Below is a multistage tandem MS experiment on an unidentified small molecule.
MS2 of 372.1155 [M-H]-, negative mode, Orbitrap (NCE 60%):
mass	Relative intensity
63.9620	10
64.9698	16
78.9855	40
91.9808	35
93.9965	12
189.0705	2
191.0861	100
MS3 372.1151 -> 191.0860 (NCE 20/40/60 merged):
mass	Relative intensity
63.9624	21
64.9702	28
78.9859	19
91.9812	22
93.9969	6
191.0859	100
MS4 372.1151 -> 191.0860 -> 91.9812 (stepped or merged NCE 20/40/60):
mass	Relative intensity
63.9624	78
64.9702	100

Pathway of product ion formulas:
C16H23ClN3O3S- -(C9H8ClNO)-> C7H15N2O2S- -(C6H13N)-> CH2NO2S-
Anyone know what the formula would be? C16H24ClN3O3S. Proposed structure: O=C(NCCc1ccc(Cl)cc1)N1CCCCC1CNS(C)(=O)=O.
